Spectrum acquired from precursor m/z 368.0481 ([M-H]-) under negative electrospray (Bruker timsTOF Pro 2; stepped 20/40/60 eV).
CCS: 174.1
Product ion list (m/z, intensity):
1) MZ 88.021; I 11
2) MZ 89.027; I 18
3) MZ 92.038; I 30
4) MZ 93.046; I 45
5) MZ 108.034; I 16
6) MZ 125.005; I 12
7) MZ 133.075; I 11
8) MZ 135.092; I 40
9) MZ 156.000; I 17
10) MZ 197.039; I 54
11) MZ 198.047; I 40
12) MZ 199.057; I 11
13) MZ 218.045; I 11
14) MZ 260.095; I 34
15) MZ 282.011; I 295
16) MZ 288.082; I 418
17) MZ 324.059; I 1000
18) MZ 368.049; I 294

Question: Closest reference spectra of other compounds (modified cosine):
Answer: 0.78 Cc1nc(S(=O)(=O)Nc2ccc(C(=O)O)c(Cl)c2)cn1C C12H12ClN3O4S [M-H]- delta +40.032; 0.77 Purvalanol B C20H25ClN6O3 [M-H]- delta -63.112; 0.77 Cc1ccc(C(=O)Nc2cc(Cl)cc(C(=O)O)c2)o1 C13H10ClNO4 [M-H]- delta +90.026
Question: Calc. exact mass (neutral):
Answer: 369.0550
Question: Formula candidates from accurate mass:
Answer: C15H16ClN3O4S (+1.0 ppm), C12H16FNO9S (+6.5 ppm), C15H13ClFN3O5 (+7.0 ppm), C18H9F6NO (-9.4 ppm), C8H16Cl2F3N7S (+9.9 ppm); 152 CHNOPSFCl formulas within 10 ppm
Question: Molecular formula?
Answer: C15H16ClN3O4S
Question: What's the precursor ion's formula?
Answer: C15H15ClN3O4S-
Question: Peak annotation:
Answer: 324.059 C14H15ClN3O2S-; 288.082 C14H14N3O2S-; 282.011 C11H9ClN3O2S-; 197.039 C8H9N2O2S-; 135.092 C8H11N2-; 93.046 C5H5N2-
Question: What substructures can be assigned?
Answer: carboxylic acid; aniline nitrogen; sulfonamide; benzene ring; imidazole; aryl chloride
Question: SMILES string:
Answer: CC1CCCc2nc(S(=O)(=O)Nc3ccc(Cl)c(C(=O)O)c3)cn21
